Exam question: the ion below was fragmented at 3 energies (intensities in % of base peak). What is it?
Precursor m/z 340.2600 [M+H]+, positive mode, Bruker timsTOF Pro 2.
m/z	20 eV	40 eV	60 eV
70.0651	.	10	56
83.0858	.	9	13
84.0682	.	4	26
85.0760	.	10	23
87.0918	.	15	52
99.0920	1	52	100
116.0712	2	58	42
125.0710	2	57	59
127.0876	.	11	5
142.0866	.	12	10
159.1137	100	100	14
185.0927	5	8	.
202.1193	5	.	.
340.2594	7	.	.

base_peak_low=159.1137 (C7H15N2O2+); base_peak_high=99.0920 (C5H11N2+)
FORMULA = C18H33N3O3
SMILES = CCC1(CC)CCC(NC(=O)N2CCN(C(=O)COC)CC2)CC1
